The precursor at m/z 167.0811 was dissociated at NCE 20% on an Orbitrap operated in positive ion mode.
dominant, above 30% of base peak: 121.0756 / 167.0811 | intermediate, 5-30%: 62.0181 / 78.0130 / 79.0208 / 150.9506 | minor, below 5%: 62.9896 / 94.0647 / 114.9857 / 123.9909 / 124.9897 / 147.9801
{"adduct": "[M+H]+", "neutral_mass": "166.0742", "formula": "C8H10N2O2", "precursor_ion": "C8H11N2O2+", "fragments": "121.0756 C7H9N2+", "neutral_losses": "CH2O2 (formic acid (or H2O + CO)) to 121.0756", "smiles": "O=C(O)Cn1ccc(C2CC2)n1"}
